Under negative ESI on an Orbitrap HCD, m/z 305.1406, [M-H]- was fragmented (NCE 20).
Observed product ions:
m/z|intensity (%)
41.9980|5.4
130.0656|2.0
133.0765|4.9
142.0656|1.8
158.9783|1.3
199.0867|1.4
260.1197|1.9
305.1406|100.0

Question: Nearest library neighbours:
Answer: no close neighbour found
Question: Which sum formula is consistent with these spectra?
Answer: C18H18N4O
Question: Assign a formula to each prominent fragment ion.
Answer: 133.0765 C8H9N2-; 41.9980 CNO-
Question: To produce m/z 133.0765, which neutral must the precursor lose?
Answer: C10H8N2O
Question: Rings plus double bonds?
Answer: 12
Question: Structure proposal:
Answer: c1cccnc1N1CC(NC(=O)Cc2c[nH]c3ccccc23)C1
